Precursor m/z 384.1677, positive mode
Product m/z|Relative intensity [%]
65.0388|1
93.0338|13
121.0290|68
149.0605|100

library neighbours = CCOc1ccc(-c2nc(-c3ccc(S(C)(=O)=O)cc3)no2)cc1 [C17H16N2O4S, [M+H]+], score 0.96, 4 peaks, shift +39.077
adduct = [M+H]+
formula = C19H21N5O4
precursor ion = C19H22N5O4+
fragments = 149.0605 C9H9O2+; 121.0290 C7H5O2+; 93.0338 C6H5O+
smiles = CCOc1ccc(C(=O)N2CCOCC2c2noc(-c3cnn(C)c3)n2)cc1
name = 4-(4-ethoxybenzoyl)-3-[5-(1-methyl-1H-pyrazol-4-yl)-1,2,4-oxadiazol-3-yl]morpholine
instrument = Bruker timsTOF Pro 2
collision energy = 20/40/60 eV combined
ccs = 196.2
